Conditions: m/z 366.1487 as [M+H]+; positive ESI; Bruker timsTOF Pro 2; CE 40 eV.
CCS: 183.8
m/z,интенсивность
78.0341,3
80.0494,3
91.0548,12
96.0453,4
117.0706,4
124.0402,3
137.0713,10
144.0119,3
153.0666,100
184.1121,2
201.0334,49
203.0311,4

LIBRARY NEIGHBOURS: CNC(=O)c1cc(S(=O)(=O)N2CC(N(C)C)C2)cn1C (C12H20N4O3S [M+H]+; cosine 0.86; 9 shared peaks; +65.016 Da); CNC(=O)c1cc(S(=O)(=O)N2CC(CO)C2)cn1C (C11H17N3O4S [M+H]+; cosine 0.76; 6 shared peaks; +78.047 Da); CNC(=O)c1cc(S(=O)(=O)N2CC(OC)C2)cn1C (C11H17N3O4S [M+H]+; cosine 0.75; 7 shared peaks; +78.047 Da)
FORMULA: C17H23N3O4S
GROUPS: amide; alcohol; sulfonamide; benzene ring
SMILES: C(O)(Cc1ccccc1)CN(C)S(=O)(=O)c1cc(C(=O)NC)n(C)c1
NAME: 4-[(2-hydroxy-3-phenylpropyl)(methyl)sulfamoyl]-N,1-dimethyl-1H-pyrrole-2-carboxamide
